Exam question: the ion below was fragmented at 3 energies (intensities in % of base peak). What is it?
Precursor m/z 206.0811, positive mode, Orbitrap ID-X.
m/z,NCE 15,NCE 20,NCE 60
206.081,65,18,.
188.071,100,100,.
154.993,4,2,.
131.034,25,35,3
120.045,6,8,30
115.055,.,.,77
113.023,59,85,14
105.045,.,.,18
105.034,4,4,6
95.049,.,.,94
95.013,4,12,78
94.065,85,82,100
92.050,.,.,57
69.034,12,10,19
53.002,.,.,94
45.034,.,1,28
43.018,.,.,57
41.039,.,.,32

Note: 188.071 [C11H10NO2+] is the top peak at low CE, replaced by 94.065 [C6H8N+] once the energy is high.
Adduct	[M+H]+
Fragments	188.071 C11H10NO2+, 120.045 C7H6NO+, 113.023 C5H5O3+, 95.013 C5H3O2+, 94.065 C6H8N+, 92.050 C6H6N+, 69.034 C4H5O+, 53.002 C3HO+
Formula	C11H11NO3
Smiles	c1ccccc1NC(=O)C1(C(=O)O)CC1
